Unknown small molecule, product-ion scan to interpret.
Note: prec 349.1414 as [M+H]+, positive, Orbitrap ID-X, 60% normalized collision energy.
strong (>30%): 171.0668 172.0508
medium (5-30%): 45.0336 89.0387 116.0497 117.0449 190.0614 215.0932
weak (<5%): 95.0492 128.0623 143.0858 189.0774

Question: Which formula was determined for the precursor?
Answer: C18H17N6O2+
Question: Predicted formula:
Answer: C18H16N6O2
Question: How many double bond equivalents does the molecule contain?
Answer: 14
Question: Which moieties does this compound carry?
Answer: amide, benzene ring, furan, pyrazole
Question: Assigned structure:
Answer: O=C(NCCn1cc(-c2ccco2)cn1)c1cnn(-c2ccccc2)n1
